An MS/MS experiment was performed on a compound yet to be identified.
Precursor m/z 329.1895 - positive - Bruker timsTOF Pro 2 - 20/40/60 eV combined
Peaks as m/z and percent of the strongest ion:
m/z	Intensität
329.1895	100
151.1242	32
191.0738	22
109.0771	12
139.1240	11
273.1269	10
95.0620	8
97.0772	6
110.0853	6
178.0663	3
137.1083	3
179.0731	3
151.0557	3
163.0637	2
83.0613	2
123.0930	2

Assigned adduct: [M+H]+. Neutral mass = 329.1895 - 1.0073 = 328.1822 Da.
Against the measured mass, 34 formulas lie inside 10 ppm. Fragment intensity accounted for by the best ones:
C16H28N2O3S +0.5 ppm, 95%
C17H21FN6 +3.2 ppm, 98%
C16H25FN2O4 +7.3 ppm, 80%
C12H24N8OS +8.7 ppm, 95%
Fragment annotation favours C17H21FN6, with a +3.2 ppm error and RDBE of 10.
Reading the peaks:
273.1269 C13H14FN6+, loss of butene (C4H8)
191.0738 C9H8FN4+, loss of C8H14N2
151.1242 C9H15N2+, loss of C8H7FN4
139.1240 C8H15N2+, loss of C9H7FN4
137.1083 C8H13N2+, loss of C9H9FN4
97.0772 C5H9N2+, loss of C12H13FN4
95.0620 C5H7N2+, loss of C12H15FN4
Assign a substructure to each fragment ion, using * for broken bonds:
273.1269 *c1nn(C)cc1CNc1ccc(F)c(-c2nc[nH]n2)c1
191.0738 *CNc1ccc(F)c(-c2nc[nH]n2)c1
151.1242 *Cc1cn(C)nc1C(C)(C)C
139.1240 *c1cn(C)nc1C(C)(C)C
Record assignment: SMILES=Cn1cc(CNc2ccc(F)c(-c3nc[nH]n3)c2)c(C(C)(C)C)n1; formula=C17H21FN6
